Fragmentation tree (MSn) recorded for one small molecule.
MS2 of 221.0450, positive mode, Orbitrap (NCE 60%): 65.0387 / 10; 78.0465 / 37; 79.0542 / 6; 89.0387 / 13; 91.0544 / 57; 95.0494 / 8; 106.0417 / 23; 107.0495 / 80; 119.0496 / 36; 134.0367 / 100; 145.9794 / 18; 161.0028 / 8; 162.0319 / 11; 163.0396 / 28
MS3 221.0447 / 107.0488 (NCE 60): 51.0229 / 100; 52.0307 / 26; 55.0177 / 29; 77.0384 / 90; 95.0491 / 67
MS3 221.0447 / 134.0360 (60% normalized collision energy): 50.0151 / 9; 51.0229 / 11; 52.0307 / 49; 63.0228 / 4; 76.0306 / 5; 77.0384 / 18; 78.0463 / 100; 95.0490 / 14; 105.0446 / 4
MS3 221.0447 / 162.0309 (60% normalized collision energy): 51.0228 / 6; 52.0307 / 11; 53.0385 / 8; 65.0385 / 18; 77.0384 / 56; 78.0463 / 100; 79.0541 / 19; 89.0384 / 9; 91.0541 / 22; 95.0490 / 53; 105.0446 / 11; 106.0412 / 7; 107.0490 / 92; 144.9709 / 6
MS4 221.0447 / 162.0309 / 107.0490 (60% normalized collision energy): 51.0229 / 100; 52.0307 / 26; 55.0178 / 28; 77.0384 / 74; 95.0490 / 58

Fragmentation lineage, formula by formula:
C11H9O5+, minus C3H3O3 gives C8H6O2+
C11H9O5+, minus C2H3O2 gives C9H6O3+
Which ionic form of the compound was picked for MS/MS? [M+H]+
Which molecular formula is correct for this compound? C11H8O5
SMILES: O=C(O)COc1ccc2ccc(=O)oc2c1
